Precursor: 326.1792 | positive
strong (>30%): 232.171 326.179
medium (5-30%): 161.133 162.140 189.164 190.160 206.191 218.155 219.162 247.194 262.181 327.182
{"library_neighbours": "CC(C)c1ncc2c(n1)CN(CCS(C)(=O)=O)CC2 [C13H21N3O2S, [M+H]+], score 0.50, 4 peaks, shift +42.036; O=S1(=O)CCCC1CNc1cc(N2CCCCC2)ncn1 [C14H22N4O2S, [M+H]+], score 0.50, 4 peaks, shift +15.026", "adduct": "[M+H]+", "candidate_formulas": "C14H28FNO4S (-1.2 ppm), C15H21F2N5O (+1.6 ppm), C17H27NO3S (+2.3 ppm), C14H26ClF2N3O (-4.1 ppm); 25 CHNOPSFCl formulas within 10 ppm", "formula": "C17H27NO3S", "fragments": "232.171 C15H22NO+, 219.162 C14H21NO+, 206.191 C14H24N+, 190.160 C13H20N+, 189.164 C14H21+", "name": "2-methanesulfonyl-1-{spiro[adamantane-2,4'-piperidin]-1'-yl}ethan-1-one", "smiles": "CS(=O)(=O)CC(=O)N1CCC2(CC1)C1CC3CC(C1)CC2C3", "instrument": "Bruker timsTOF Pro 2", "collision_energy": "40 eV", "ccs": "178.4"}
